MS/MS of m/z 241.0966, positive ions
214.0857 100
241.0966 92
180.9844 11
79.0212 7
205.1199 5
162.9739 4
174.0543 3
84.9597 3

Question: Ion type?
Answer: [M+H]+
Question: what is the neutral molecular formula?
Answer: C9H13ClN6
Question: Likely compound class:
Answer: Triazines / Aminotriazines
Question: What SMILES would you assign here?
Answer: n1c(Cl)nc(NCC)nc1NC(C)(C)C#N
Question: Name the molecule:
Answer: Cyanazine
Question: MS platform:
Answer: Orbitrap ID-X
Question: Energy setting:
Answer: NCE 20
